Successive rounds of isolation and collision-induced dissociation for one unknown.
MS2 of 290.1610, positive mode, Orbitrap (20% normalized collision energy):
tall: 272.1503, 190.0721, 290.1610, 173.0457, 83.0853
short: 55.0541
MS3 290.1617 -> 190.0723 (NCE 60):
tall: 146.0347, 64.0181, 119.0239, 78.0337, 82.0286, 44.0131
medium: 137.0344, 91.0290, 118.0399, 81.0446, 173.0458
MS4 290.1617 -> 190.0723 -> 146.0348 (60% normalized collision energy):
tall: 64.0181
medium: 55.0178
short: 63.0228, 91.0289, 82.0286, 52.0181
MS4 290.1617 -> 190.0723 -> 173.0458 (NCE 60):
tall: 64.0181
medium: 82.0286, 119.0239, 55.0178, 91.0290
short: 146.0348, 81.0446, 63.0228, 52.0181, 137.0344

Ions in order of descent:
C14H20N5O2+ -(C6H12O)-> C8H8N5O+ -(CH4N2)-> C7H4N3O+
C14H20N5O2+ -(C6H12O)-> C8H8N5O+ -(H3N)-> C8H5N4O+
ADDUCT: [M+H]+
FORMULA: C14H19N5O2
SMILES: c1cc(-n2cncn2)ncc1C(=O)NC(C)(C)C(C)(C)O
